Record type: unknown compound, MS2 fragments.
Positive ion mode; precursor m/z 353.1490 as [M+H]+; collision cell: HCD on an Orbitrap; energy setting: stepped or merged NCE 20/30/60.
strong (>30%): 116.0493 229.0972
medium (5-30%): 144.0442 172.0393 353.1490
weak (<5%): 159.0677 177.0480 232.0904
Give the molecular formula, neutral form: C20H20N2O4. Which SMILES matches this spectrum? COc1ccccc1OCCN(C)C(=O)c1cc(=O)[nH]c2ccccc12.
